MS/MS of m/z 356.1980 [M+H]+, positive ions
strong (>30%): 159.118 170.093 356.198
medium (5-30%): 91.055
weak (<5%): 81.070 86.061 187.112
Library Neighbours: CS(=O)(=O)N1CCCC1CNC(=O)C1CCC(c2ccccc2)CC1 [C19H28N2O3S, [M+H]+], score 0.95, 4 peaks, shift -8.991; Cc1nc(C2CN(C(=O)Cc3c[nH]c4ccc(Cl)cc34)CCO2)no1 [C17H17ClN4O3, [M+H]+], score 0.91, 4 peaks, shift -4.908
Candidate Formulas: C20H25N3O3 (+3.2 ppm), C10H23F2N9O3 (+4.3 ppm), C15H31F2N3S2 (-5.7 ppm); 42 CHNOPSFCl formulas within 10 ppm
Formula: C20H25N3O3
Fragments: 170.093 C7H12N3O2+, 159.118 C12H15+, 91.055 C7H7+, 86.061 C4H8NO+
Smiles: Cc1nc(C2CN(C(=O)C3CCC(c4ccccc4)CC3)CCO2)no1
Name: 2-(5-methyl-1,2,4-oxadiazol-3-yl)-4-(4-phenylcyclohexanecarbonyl)morpholine
Instrument: Bruker timsTOF Pro 2
Collision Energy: 20 eV
Ccs: 190.3
